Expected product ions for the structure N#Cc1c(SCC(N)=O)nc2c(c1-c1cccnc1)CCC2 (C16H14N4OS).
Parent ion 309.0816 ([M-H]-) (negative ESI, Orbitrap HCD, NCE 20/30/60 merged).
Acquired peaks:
235.099:78 250.045:100 251.052:26 266.076:23 292.055:19 309.081:72
